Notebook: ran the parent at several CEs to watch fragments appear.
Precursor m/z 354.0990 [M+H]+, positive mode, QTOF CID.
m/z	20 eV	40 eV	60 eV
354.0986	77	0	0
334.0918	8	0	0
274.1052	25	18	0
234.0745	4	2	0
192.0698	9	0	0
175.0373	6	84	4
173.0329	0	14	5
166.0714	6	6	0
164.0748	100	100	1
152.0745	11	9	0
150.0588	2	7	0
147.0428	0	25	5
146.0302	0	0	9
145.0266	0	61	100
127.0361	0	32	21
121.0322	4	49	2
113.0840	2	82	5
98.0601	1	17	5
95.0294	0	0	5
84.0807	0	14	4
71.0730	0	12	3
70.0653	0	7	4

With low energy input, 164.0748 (C6H14NO2S+) is the prominent product ion; with high energy input, 145.0266 (C7H4F3+) is.
Interpreted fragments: 274.1052 C13H15F3NO2+; 175.0373 C8H6F3O+; 164.0748 C6H14NO2S+; 152.0745 C5H14NO2S+; 147.0428 C7H6F3+; 145.0266 C7H4F3+; 121.0322 C4H9O2S+; 113.0840 C6H11NO+. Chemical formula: C14H18F3NO4S. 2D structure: CC(CS(C)(=O)=O)N(C)C(=O)COc1ccc(C(F)(F)F)cc1.
